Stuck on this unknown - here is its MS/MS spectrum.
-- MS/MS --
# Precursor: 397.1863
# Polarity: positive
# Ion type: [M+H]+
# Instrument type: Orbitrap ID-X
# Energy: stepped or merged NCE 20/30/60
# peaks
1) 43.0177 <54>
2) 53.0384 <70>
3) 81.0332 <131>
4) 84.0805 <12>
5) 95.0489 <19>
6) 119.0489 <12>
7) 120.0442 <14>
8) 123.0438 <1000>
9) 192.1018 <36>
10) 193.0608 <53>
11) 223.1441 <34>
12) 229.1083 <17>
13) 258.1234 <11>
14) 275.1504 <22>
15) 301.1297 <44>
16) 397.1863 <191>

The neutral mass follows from [M+H]+ as 397.1863 - 1.0073 = 396.1790 Da.
Formula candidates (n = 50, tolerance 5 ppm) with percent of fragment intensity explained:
C16H25ClN8O2 +0.3 ppm, 100%
C15H25N8O3P +0.8 ppm, 100%
C21H24N4O4 -1.8 ppm, 100%
Equal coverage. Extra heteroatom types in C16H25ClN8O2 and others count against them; C21H24N4O4 stands (-1.8 ppm, RDBE 12).
Annotated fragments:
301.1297 C15H17N4O3+, loss of C6H8O
223.1441 C12H19N2O2+, loss of C9H6N2O2
192.1018 C11H14NO2+, loss of C10H11N3O2
123.0438 C7H7O2+, loss of C14H18N4O2
81.0332 C5H5O+, loss of C16H20N4O3
53.0384 C4H5+, loss of C17H20N4O4
43.0177 C2H3O+, loss of C19H22N4O3
Structure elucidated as Cc1ccc(-c2cc(C(=O)N(C)C3CCN(C(=O)c4cc(C)oc4C)C3)[nH]n2)o1; its formula is C21H24N4O4.
